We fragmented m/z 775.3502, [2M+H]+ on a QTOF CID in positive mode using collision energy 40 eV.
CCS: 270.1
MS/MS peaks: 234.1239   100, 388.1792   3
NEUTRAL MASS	387.1707
FORMULA	C19H22FN5O3
FRAGMENTS	234.1239 C12H16N3O2+
SMILES	CCN1C(=O)CCC(C(=O)Nc2ccc(F)c(C(N)=O)c2)C1c1cnn(C)c1
